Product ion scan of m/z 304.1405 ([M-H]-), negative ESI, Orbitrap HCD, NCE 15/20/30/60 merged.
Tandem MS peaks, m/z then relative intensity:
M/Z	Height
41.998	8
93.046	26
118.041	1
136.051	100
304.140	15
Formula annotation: C14H19N5O3. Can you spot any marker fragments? 41.998 = cyanate. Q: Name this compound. 5-{[(1-propanoylpyrrolidin-3-yl)carbamoyl]amino}pyridine-2-carboxamide. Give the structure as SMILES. CCC(=O)N1CCC(NC(=O)Nc2ccc(C(N)=O)nc2)C1.
